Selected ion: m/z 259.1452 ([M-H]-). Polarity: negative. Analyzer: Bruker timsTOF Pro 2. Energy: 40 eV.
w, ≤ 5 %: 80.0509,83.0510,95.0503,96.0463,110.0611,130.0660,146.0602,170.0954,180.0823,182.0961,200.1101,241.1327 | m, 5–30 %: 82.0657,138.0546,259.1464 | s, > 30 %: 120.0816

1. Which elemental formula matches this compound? C15H20N2O2
2. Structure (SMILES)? Cc1ccc(NC(=O)C2CCCCC(=O)N2)c(C)c1
3. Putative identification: N-(2,4-dimethylphenyl)-7-oxoazepane-2-carboxamide
